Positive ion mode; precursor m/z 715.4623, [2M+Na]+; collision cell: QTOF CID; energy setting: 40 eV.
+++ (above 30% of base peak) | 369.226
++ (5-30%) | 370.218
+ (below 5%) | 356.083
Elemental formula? C19H30N4O2. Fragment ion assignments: 369.226 C19H30N4NaO2+.
